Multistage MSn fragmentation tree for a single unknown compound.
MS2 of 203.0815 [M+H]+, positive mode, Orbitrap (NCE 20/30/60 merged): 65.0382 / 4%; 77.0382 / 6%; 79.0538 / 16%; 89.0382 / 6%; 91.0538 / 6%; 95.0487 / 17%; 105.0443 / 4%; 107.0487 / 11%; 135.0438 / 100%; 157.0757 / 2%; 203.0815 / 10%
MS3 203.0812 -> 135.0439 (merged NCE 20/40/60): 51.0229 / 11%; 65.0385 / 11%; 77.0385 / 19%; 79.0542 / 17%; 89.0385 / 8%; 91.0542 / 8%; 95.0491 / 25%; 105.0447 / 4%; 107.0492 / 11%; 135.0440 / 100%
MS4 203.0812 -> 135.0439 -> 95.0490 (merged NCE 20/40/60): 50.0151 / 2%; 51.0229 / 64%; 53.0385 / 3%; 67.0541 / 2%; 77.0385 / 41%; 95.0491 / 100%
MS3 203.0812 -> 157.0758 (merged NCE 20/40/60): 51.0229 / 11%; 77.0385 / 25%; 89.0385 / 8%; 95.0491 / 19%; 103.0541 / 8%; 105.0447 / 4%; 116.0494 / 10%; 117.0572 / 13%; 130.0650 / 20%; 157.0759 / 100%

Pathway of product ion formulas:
C11H11N2O2+ -(C3H4N2)-> C8H7O2+ -(C2O)-> C6H7O+
C11H11N2O2+ -(CH2O2)-> C10H9N2+
{"formula": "C11H10N2O2", "smiles": "O=C(O)c1cccc(Cn2cccn2)c1"}
